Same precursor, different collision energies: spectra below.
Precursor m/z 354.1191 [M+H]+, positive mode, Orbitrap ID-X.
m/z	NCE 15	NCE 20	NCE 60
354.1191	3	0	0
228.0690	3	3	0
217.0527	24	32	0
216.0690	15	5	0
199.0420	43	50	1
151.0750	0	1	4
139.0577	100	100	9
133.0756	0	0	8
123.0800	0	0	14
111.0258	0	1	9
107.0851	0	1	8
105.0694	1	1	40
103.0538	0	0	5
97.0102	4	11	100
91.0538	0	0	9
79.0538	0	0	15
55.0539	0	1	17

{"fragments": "216.0690 C9H14NO3S+; 199.0420 C9H11O3S+; 139.0577 C8H11S+; 123.0800 C8H11O+; 105.0694 C8H9+; 55.0539 C4H7+", "formula": "C17H23NO3S2", "smiles": "COc1cc(C)c(C)cc1S(=O)(=O)NCC(C)(C)c1ccsc1"}
